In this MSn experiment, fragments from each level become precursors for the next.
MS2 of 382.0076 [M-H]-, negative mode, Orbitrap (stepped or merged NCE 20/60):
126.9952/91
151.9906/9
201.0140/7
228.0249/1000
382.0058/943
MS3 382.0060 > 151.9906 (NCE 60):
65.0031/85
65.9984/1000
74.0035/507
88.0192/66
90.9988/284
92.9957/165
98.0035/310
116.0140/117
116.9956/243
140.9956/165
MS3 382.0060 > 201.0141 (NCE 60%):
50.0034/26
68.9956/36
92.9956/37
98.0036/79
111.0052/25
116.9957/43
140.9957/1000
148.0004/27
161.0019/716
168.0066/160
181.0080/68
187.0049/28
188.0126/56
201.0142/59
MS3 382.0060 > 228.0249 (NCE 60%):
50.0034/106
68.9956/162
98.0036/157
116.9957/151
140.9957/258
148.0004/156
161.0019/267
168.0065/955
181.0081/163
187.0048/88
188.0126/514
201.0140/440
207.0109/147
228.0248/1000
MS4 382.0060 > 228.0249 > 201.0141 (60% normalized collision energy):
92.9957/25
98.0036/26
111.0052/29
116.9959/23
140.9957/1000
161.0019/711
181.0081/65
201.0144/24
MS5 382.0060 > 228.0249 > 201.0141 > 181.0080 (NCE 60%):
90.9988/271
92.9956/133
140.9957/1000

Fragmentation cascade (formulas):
C15H7ClF6NO2- -(C8H4F6O)-> C7H3ClNO-
C15H7ClF6NO2- -(C7H3ClO2)-> C8H4F6N- -(CHN)-> C7H3F6- -(FH)-> C7H2F5-
1. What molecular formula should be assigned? C15H8ClF6NO2
2. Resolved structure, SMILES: O=C(Nc1cc(C(F)(F)F)cc(C(F)(F)F)c1)c1cc(Cl)ccc1O
